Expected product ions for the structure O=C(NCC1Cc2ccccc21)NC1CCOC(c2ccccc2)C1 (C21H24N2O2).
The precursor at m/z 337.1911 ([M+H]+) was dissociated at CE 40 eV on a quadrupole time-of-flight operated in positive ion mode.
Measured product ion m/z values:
117.0708 999
143.0864 330
128.0627 324
74.0604 253
115.0549 148
91.0550 143
127.0553 68
131.0872 25
141.0713 24
